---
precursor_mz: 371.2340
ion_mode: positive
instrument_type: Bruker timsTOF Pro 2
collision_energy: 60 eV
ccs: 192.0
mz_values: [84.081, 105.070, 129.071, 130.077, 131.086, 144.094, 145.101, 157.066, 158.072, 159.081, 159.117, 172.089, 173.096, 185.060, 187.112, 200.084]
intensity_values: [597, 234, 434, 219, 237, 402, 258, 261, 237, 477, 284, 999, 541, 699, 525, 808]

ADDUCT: [M+H]+
FORMULA: C22H30N2O3
SMILES: C1CC(N(C)C(C)=O)CCN1C(=O)C1CC12CCOc1cc(C)c(C)cc12
